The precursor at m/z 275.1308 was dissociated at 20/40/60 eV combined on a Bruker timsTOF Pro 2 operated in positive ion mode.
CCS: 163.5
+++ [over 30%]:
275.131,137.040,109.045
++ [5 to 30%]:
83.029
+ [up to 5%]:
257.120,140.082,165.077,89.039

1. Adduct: [M+H]+
2. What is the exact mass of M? 274.1230
3. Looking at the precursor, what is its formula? C14H16FN4O+
4. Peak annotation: 257.120 C14H14FN4+, 165.077 C7H9N4O+, 137.040 C8H6FO+, 109.045 C7H6F+
5. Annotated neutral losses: H2O (water) to 257.120
6. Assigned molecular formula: C14H15FN4O
7. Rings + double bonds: 9
8. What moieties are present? amide, benzene ring, aryl fluoride
9. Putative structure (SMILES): Cc1ccc(C(=O)Nc2nnc3n2CCCC3)cc1F
